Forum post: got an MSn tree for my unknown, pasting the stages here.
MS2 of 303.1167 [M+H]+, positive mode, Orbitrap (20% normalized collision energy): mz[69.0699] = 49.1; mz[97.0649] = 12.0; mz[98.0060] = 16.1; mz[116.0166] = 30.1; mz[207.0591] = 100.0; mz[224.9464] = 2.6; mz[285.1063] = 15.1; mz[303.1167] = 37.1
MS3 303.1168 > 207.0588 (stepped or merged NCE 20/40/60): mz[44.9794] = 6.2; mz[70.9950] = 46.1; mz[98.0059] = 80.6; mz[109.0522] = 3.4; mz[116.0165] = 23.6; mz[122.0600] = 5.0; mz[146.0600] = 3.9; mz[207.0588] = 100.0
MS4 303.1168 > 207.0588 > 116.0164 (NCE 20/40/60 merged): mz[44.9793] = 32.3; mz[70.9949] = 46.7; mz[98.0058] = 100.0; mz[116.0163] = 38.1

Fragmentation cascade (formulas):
C16H19N2O2S+ -(C6H8O)-> C10H11N2OS+ -(C6H5N)-> C4H6NOS+
Q: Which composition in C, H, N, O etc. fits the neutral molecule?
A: C16H18N2O2S
Q: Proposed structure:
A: O=C(Nc1cccc(OCc2cscn2)c1)C1CCCC1
